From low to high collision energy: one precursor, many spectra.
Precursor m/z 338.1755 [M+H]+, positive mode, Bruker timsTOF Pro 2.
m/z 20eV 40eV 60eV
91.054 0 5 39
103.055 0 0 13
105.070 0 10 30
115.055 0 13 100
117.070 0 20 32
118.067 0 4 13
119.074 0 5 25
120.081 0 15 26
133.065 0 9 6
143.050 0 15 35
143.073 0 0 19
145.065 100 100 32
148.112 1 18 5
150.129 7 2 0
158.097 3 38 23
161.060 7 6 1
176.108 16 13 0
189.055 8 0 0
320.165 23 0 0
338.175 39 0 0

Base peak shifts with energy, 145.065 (C10H9O+) first, then 115.055 (C9H7+) at the top of the ramp.
Based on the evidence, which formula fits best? C21H23NO3
Any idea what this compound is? N-(2,6-diethylphenyl)-3-methyl-1-oxo-3,4-dihydro-1H-2-benzopyran-3-carboxamide
2D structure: CCc1cccc(CC)c1NC(=O)C1(C)Cc2ccccc2C(=O)O1
